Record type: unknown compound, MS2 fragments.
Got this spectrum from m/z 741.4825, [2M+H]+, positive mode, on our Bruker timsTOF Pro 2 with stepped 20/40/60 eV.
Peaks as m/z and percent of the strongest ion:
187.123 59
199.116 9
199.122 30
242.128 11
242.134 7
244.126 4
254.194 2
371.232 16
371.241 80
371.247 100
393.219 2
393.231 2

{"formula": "C21H30N4O2", "smiles": "CC(C)c1nn(-c2ccccc2)cc1CNC(=O)NCC1CCOC1(C)C"}
